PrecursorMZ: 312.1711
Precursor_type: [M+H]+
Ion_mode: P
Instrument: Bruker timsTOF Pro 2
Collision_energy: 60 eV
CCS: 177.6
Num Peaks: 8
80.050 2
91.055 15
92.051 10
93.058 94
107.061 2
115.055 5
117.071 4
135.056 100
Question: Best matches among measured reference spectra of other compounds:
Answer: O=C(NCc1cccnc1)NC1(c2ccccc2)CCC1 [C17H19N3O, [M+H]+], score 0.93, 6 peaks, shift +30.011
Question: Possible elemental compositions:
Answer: C9H23FN7O2P (+1.1 ppm), C18H21N3O2 (+1.4 ppm), C13H22ClN7 (+4.2 ppm); 25 CHNOPSFCl formulas within 10 ppm
Question: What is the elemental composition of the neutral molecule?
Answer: C18H21N3O2
Question: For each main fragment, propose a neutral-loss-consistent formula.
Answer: 135.056 C7H7N2O+; 93.058 C6H7N+; 91.055 C7H7+
Question: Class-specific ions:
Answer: 91.055 = benzyl/tropylium
Question: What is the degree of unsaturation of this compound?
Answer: 10
Question: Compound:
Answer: 2-benzyl-N-[(pyridin-3-yl)methyl]morpholine-4-carboxamide
Question: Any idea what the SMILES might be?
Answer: O=C(NCc1cccnc1)N1CCOC(Cc2ccccc2)C1
